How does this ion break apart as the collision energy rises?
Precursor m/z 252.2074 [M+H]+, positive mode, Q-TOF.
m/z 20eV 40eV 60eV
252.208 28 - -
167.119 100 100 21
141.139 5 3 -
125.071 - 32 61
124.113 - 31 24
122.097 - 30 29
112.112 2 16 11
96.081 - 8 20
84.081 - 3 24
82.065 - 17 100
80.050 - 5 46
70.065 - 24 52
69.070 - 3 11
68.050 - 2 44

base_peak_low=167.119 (C9H15N2O+); base_peak_high=82.065 (C5H8N+)
fragments: 167.119 C9H15N2O+, 125.071 C6H9N2O+, 124.113 C8H14N+, 122.097 C8H12N+, 112.112 C7H14N+, 96.081 C6H10N+, 84.081 C5H10N+, 82.065 C5H8N+
formula: C14H25N3O
smiles: O=C(NCC1CCN(C2CC2)C1)NC1CCCC1
name: 1-cyclopentyl-3-[(1-cyclopropylpyrrolidin-3-yl)methyl]urea
